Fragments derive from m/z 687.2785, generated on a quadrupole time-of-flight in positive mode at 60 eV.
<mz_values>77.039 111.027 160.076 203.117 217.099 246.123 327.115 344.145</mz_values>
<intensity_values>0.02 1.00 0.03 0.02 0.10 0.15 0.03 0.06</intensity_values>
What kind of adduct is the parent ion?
[2M+H]+
Suggest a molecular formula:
C18H21N3O2S
Q: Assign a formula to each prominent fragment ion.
246.123 C13H16N3O2+; 217.099 C12H13N2O2+; 111.027 C6H7S+
Give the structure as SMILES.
Cc1csc(CNC(=O)N2CC3CC(C2)c2cccc(=O)n2C3)c1
